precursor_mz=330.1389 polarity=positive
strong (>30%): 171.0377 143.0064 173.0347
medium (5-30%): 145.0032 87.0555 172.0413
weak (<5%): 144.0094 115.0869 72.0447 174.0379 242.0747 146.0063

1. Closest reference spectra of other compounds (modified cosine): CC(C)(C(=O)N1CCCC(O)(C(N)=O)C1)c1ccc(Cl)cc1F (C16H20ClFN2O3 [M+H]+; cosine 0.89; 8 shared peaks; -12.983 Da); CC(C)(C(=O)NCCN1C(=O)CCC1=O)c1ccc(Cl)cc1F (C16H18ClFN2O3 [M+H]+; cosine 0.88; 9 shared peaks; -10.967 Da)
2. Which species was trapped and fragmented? [M+H]+
3. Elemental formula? C15H21ClFN3O2
4. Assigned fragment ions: 171.0377 C9H9ClF+, 115.0869 C5H11N2O+, 87.0555 C3H7N2O+, 72.0447 C3H6NO+
5. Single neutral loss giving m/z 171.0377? C6H13N3O2
6. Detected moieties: amide, urea, benzene ring, aryl fluoride, aryl chloride
7. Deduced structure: CN(C)C(=O)NCCNC(=O)C(C)(C)c1ccc(Cl)cc1F
8. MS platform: Bruker timsTOF Pro 2
9. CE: 40 eV
10. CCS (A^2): 179.6
